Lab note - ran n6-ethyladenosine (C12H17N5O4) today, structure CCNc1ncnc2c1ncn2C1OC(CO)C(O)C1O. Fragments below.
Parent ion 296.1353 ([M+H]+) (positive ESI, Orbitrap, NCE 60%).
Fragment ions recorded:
strong (>30%): 136.0618 [C5H6N5+] 164.0932 [C7H10N5+]
weak (<5%): 57.0333 [C3H5O+]
